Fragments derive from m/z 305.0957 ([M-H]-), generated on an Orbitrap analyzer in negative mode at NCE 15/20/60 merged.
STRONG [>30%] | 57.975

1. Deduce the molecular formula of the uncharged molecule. C15H18N2O3S
2. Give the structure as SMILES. CC(C)OC(=O)C1C2NC(=S)NC1(C)Oc1ccccc12
